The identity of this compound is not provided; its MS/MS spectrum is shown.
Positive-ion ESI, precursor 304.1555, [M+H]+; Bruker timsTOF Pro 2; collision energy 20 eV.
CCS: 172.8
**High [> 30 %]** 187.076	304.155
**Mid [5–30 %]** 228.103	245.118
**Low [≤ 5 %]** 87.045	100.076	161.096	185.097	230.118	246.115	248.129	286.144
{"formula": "C17H21NO4", "smiles": "Cc1ccc(C)c2c(C)c(C(=O)NCC3OCCCO3)oc12"}
